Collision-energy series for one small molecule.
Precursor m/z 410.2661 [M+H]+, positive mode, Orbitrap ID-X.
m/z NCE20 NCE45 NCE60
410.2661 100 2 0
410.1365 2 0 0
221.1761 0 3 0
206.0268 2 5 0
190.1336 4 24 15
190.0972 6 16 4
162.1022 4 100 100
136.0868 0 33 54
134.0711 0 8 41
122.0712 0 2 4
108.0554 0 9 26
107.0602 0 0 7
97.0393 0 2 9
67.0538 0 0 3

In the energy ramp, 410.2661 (C22H32N7O+) starts as the base peak and 162.1022 (C9H12N3+) ends as it.
Q: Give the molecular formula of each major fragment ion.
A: 190.1336 C11H16N3+, 190.0972 C10H12N3O+, 162.1022 C9H12N3+, 136.0868 C7H10N3+, 134.0711 C7H8N3+, 108.0554 C5H6N3+
Q: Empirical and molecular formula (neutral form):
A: C22H31N7O
Q: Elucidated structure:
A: Cc1cc(N2CCC(N(C)C(=O)C3CCCN(c4ncccn4)C3)CC2)nc(C)n1
